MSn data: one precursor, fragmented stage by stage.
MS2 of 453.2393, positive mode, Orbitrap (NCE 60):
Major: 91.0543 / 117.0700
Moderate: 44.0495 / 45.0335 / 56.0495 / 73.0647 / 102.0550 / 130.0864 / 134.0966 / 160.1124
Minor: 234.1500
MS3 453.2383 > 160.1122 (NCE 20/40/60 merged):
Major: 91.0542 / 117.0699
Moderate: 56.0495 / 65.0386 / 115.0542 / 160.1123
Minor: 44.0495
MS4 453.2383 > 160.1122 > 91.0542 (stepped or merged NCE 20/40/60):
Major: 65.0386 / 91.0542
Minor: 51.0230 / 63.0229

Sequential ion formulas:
C26H33N2O5+ -(C15H19NO5)-> C11H14N+ -(C4H7N)-> C7H7+
Name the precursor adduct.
[M+H]+
Identify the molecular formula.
C26H32N2O5
SMILES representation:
CCOC(=O)C(CCc1ccccc1)NC(C)C(=O)N(CC(=O)O)C1Cc2ccccc2C1
Exam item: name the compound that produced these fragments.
Delapril
